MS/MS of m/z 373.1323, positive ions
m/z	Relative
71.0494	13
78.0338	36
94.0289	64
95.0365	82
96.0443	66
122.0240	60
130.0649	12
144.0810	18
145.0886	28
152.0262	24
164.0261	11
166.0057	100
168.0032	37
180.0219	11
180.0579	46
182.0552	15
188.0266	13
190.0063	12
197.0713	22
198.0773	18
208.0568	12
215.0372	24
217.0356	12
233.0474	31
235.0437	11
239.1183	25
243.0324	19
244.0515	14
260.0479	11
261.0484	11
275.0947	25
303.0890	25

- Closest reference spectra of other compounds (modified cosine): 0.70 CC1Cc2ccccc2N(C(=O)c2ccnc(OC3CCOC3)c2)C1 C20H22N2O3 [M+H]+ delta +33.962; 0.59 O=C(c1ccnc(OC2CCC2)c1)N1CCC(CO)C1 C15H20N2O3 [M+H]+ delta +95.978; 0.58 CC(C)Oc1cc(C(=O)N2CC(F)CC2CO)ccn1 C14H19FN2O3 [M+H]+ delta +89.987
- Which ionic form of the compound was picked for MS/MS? [M+H]+
- Top-ranked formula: C20H21ClN2O3
- Major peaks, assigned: 166.0057 C8H5ClNO+, 96.0443 C5H6NO+, 94.0289 C5H4NO+
- Report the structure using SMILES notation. O=C(c1ccnc(OC2CCOC2)c1)N1CCCCc2c(Cl)cccc21
- Instrument: Bruker timsTOF Pro 2
- Collision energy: 60 eV
- Collision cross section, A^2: 187.3
